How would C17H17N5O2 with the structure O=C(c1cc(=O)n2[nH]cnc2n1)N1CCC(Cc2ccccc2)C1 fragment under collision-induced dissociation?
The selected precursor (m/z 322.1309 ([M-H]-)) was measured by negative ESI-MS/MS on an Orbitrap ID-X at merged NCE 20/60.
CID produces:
faint (<5%): [66.0092 93.0202 106.0281 107.0120 107.0359]
moderate (5-30%): [134.0229 135.0307 190.0365 230.0677]
intense (>30%): [109.0151 322.1308]
